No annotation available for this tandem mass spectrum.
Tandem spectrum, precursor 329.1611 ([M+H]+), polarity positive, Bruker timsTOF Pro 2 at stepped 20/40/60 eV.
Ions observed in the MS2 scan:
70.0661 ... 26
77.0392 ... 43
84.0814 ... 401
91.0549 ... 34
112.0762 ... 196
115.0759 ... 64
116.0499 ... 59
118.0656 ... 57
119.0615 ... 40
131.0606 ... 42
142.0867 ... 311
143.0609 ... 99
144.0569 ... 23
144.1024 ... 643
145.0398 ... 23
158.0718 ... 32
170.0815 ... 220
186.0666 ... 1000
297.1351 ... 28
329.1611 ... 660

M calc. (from [M+H]+): 329.1611 - 1.0073 = 328.1538 Da
Tolerance 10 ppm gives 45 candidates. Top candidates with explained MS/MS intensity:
C9H22ClFN8O2 0.0 ppm, 88%
C17H20N4O3 +0.9 ppm, 100%
C9H24N6O5S +2.8 ppm, 81%
C13H24F3N2O2P +3.3 ppm, 82%
The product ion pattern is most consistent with C17H20N4O3 (mass error +0.9 ppm, RDBE 10).
So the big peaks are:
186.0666 C10H8N3O+, loss of C7H13NO2
170.0815 C8H12NO3+, loss of C9H9N3
144.1024 C7H14NO2+, loss of C10H7N3O
143.0609 C9H7N2+, loss of C8H14N2O3
142.0867 C7H12NO2+, loss of C10H9N3O
115.0759 C6H11O2+, loss of C11H10N4O
112.0762 C6H10NO+, loss of C11H11N3O2
84.0814 C5H10N+, loss of C12H11N3O3; tetrahydropyridinium (piperidine type)
77.0392 C6H5+, loss of C11H16N4O3; phenyl
Suggested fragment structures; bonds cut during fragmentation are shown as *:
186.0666 *C(=O)Nc1ccn(-c2ccccc2)n1
170.0815 *C(=O)N1CCCC(C(=O)OC)C1
144.1024 *N1CCCC(C(=O)OC)C1
143.0609 *c1ccn(-c2ccccc2)n1
Solution: methyl 1-[(1-phenyl-1H-pyrazol-3-yl)carbamoyl]piperidine-3-carboxylate (C17H20N4O3), SMILES C(=O)(Nc1ccn(-c2ccccc2)n1)N1CCCC(C(=O)OC)C1.
